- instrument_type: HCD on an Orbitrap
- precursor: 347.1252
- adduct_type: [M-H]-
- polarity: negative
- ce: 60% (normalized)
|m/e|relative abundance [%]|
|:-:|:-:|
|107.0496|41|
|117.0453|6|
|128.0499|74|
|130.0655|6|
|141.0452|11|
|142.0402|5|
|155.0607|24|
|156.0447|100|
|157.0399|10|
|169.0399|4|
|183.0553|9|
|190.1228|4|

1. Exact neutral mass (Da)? 348.1335
2. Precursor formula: C18H15N6O2-
3. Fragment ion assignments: 156.0447 C10H6NO-, 155.0607 C10H7N2-, 141.0452 C9H5N2-, 128.0499 C9H6N-, 107.0496 C7H7O-
4. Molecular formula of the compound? C18H16N6O2
5. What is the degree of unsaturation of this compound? 14
6. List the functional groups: ester; aniline nitrogen; benzene ring; pyridine
7. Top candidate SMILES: CC1=C(C(=O)OCc2ccccc2)C(c2ccccn2)n2nnnc2N1
